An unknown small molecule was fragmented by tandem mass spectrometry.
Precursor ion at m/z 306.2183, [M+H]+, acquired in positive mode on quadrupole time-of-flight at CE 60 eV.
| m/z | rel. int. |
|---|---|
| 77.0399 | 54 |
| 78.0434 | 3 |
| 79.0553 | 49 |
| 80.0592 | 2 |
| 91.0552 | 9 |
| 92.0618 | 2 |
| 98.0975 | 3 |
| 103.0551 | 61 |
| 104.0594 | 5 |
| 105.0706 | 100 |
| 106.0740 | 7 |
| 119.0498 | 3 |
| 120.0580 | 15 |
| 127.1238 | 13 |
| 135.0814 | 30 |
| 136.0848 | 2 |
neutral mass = 305.2103
fragments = 135.0814 C9H11O+, 127.1238 C7H15N2+, 120.0580 C6H6N3+, 105.0706 C8H9+, 103.0551 C8H7+, 91.0552 C7H7+, 79.0553 C6H7+, 77.0399 C6H5+
formula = C17H27N3O2
smiles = CCC(C(N)=O)N1CCN(C(C)c2ccccc2OC)CC1
